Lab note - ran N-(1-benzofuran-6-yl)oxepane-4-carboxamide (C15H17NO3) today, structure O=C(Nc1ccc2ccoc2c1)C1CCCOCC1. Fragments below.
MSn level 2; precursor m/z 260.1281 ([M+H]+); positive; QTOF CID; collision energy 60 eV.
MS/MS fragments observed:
132.045 100
106.065 14
105.033 14
104.050 31
89.038 8
81.070 28
79.054 40
77.039 51
CCS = 159.6
